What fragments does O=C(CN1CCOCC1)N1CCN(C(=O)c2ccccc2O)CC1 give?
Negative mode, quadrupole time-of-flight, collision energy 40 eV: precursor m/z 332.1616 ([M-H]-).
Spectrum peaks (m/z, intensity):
intense, >30%	162.0562 205.0977
moderate, 5-30%	93.0353
faint, <5%	82.0283 144.0460 145.0606 187.0864
